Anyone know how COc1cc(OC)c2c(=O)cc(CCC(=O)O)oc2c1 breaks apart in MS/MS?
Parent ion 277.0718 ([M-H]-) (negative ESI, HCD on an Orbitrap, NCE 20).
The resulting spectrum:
67.0186 4
153.0554 4
190.0267 3 C10H6O4-
205.0497 78 C11H9O4-
205.0859 7 C12H13O3-
215.0704 4 C13H11O3-
218.0575 6 C12H10O4-
233.0808 100 C13H13O4-
277.0703 8 C14H13O6-
